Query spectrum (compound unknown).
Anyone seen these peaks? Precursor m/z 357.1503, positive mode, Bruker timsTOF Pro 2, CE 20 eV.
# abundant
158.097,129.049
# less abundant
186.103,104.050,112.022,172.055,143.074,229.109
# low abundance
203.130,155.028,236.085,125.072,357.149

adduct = [M+H]+
formula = C17H20N6OS
smiles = CC(NC(=O)NC(C)(C)c1cn(-c2ccccc2)nn1)c1nccs1
